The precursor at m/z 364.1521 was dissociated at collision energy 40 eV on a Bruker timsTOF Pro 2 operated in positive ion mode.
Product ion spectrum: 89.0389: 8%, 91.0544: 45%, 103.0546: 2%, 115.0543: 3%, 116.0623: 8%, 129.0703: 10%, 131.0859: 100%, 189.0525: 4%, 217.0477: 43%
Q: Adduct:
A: [M+H]+
Q: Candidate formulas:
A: C20H20F3NO2 (+0.6 ppm), C10H27ClFN7S2 (+1.7 ppm), C10H18FN9O5 (+9.2 ppm), C19H22FNO5 (-9.3 ppm); 79 CHNOPSFCl formulas within 10 ppm
Q: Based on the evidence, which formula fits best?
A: C20H20F3NO2
Q: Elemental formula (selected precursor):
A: C20H21F3NO2+
Q: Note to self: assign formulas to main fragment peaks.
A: 217.0477 C10H8F3O2+; 131.0859 C10H11+; 129.0703 C10H9+; 116.0623 C9H8+; 91.0544 C7H7+
Q: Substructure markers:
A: 91.0544 = benzyl/tropylium
Q: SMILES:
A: c1ccccc1C(NC(=O)c1ccc(COCC(F)(F)F)cc1)C1CC1
